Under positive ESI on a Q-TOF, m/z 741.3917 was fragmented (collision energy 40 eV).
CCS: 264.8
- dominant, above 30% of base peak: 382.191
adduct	[2M+Na]+
neutral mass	359.2009
formula	C20H26FN3O2
rdbe	9
